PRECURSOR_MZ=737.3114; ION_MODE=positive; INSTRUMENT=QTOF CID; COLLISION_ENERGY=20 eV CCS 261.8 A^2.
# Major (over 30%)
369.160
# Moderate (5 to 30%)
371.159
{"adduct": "[2M+H]+", "neutral_mass": "368.1518", "formula": "C16H24N4O4S"}
